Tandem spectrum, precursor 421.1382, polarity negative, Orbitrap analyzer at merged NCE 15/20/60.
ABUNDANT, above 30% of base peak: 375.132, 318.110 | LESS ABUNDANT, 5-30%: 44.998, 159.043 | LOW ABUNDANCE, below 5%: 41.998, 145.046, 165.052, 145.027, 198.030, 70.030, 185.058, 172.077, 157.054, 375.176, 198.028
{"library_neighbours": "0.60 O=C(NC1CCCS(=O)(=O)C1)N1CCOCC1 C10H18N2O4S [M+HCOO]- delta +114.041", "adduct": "[M+HCOO]-", "neutral_mass": "376.1399", "candidate_formulas": "C20H19F3N2O2 (+0.4 ppm), C15H20ClF3N6 (+2.6 ppm), C17H26ClFN2O2S (+3.3 ppm), C13H26ClFN2O7 (-3.3 ppm), C16H21N6O3P (-3.4 ppm); 55 CHNOPSFCl formulas within 5 ppm", "formula": "C20H19F3N2O2", "neutral_losses": "CH2O2 (formic acid from the adduct) to 375.132", "diagnostic_ions": "41.998 = cyanate", "groups": "amide; benzene ring; trifluoromethyl", "smiles": "CNC(=O)C(NC(=O)C1CC1c1ccc(C(F)(F)F)cc1)c1ccccc1"}
